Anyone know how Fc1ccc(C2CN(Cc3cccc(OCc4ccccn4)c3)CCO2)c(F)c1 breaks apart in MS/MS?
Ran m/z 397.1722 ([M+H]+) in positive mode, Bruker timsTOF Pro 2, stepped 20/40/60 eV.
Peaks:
30-100%: 198.0919 / 397.1732
5-30%: 92.0503 / 154.0657 / 168.0813 / 170.0969 / 180.0813 / 183.0683 / 196.0762
0-5%: 155.0729
CCS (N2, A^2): 190.5
